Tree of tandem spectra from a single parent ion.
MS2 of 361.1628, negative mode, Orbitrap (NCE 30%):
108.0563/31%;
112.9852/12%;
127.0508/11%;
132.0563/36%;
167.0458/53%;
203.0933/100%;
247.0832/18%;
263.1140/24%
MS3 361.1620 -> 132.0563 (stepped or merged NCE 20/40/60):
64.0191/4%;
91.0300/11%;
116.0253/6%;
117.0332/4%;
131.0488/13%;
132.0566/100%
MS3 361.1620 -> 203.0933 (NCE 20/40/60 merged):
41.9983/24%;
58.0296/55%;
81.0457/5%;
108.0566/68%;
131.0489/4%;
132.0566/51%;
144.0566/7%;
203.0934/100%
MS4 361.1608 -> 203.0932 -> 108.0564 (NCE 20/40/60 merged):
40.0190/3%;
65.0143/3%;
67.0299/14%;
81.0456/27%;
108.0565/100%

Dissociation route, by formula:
C16H21N6O4- -(C9H15N3O4)-> C7H6N3-
C16H21N6O4- -(C6H10N2O3)-> C10H11N4O- -(C5H5NO)-> C5H6N3-
Question: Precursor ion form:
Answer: [M-H]-
Question: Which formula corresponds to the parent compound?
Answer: C16H22N6O4
Question: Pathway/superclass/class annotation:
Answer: Amino acids and Peptides / Small peptides / Tripeptides
Question: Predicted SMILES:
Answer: O=C(NC(Cc1cnc[nH]1)C(=O)N1CCCC1C(N)=O)C1CCC(=O)N1
Question: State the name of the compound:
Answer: protirelin
Question: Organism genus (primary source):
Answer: Homo
